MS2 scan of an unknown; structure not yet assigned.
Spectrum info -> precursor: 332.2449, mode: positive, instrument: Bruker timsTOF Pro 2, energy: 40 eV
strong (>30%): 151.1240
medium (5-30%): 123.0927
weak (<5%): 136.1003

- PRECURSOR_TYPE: [M+H]+
- Neutral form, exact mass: 331.2372
- MS2 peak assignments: 151.1240 C9H15N2+, 123.0927 C7H11N2+
- Label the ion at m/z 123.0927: C7H11N2+
- What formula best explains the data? C18H29N5O
- 2D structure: C(NC1CCCOC1c1nccn1C)c1c(CC)nn(C)c1CC
